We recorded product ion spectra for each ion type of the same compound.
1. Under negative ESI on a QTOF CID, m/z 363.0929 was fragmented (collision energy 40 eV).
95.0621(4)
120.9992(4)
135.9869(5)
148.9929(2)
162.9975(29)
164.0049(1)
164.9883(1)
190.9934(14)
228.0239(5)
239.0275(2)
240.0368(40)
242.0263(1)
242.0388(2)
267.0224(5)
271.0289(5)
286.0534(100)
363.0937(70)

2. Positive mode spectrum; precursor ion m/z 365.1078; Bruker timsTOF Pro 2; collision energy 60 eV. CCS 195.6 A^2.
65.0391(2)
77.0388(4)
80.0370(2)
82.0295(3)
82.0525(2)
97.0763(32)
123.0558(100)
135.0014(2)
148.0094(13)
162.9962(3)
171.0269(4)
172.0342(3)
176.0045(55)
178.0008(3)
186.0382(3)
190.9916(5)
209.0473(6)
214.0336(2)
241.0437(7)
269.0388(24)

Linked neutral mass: 364.1002 from 363.0929 as [M-H]-, 364.1005 from 365.1078 as [M+H]+
Q: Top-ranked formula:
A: C19H16N4O2S
Q: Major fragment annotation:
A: from the [M-H]- precursor, 286.0534 C13H10N4O2S-; 267.0224 C14H7N2O2S-; 240.0368 C13H8N2OS-; 190.9934 C8H3N2O2S-; 162.9975 C7H3N2OS-
Q: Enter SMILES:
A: Cc1cc(C(=O)Nc2nc3ccc(Oc4ccccc4)cc3s2)n(C)n1
Q: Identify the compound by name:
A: 1,3-dimethyl-N-(6-phenoxy-1,3-benzothiazol-2-yl)-1H-pyrazole-5-carboxamide
